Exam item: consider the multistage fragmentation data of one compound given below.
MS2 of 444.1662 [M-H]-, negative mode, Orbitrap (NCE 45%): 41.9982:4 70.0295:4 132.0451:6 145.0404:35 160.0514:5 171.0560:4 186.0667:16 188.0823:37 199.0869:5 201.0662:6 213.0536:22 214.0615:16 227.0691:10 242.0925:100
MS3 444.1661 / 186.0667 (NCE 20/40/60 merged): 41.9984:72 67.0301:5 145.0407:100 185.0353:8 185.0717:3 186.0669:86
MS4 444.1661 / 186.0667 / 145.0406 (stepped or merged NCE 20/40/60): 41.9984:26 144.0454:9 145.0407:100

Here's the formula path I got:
C24H22N5O4-, minus C14H14N2O3 gives C10H8N3O-, minus C2H3N gives C8H5N2O-
{"formula": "C24H23N5O4", "class": "Organoheterocyclic compounds > Diazanaphthalenes > Benzodiazines", "np_class": "Alkaloids; Anthranilic acid alkaloids", "smiles": "CC1NC2N(C1=O)c1ccccc1C2(O)CC1C(=O)NC(C)c2nc3ccccc3c(=O)n21", "name": "Fumiquinazoline a"}
